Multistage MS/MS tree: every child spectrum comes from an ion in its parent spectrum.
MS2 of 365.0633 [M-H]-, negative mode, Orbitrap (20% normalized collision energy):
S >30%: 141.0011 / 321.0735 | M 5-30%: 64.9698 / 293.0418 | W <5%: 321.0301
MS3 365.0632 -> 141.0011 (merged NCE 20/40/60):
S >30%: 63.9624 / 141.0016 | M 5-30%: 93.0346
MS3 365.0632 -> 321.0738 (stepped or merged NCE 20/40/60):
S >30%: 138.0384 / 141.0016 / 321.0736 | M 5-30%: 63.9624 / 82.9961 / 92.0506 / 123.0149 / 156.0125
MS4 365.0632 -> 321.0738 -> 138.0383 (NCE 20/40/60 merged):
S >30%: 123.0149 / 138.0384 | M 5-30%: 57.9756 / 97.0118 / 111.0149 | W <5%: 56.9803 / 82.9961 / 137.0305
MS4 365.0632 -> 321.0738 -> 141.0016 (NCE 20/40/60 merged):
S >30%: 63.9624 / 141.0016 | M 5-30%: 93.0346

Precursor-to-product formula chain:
C16H17N2O4S2- -(C10H12N2O2S)-> C6H5O2S-
C16H17N2O4S2- -(CO2)-> C15H17N2O2S2- -(C8H9NO2S)-> C7H8NS-
C16H17N2O4S2- -(CO2)-> C15H17N2O2S2- -(C9H12N2S)-> C6H5O2S-
Formula	C16H18N2O4S2
Smiles	O=C(O)C(c1ccsc1)N1CCN(S(=O)(=O)c2ccccc2)CC1
